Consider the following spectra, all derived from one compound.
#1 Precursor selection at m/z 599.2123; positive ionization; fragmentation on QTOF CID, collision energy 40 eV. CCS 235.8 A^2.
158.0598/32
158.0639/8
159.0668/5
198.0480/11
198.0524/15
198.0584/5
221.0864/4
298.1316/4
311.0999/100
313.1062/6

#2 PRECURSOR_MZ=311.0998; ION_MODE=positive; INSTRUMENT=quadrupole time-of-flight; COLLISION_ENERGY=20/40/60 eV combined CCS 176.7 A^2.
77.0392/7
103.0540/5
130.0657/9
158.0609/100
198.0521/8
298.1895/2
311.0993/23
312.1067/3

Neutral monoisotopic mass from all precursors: 288.1115 from 599.2123 as [2M+Na]+, 288.1106 from 311.0998 as [M+Na]+.
1. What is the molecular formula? C15H16N2O4
2. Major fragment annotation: from the [2M+Na]+ precursor, 311.0999 C15H16N2NaO4+, 158.0598 C10H8NO+
3. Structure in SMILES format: Cn1cc(C(=O)N2CCOCC2C(=O)O)c2ccccc21
